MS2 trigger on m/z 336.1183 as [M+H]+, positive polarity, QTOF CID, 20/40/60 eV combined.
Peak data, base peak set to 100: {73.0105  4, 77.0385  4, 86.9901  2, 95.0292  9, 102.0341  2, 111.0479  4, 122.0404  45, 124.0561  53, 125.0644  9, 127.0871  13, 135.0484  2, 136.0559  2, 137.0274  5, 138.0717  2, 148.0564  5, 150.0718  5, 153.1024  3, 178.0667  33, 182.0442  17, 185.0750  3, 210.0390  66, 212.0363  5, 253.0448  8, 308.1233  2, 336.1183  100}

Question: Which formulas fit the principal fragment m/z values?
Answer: 210.0390 C10H9FNOS+; 124.0561 C7H7FN+; 122.0404 C7H5FN+
Question: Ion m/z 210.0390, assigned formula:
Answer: C10H9FNOS+
Question: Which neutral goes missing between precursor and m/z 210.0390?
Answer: C6H10N2O
Question: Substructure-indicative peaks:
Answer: 77.0385 = phenyl
Question: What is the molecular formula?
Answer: C16H18FN3O2S
Question: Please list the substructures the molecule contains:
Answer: lactam, thioether, benzene ring, aryl fluoride
Question: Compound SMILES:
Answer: CC(C)(C)c1nnc(SC2CCN(c3ccccc3F)C2=O)o1
Question: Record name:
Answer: 3-[(5-tert-butyl-1,3,4-oxadiazol-2-yl)sulfanyl]-1-(2-fluorophenyl)pyrrolidin-2-one
